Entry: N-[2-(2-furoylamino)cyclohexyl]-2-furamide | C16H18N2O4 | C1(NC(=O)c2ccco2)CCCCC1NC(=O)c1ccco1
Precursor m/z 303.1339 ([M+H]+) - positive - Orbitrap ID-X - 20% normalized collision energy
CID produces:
m/z: 192.102; 303.133; 191.118; 235.107; 112.039; 98.096; 95.013
INTENSITY: 1.00; 0.45; 0.35; 0.19; 0.15; 0.04; 0.03
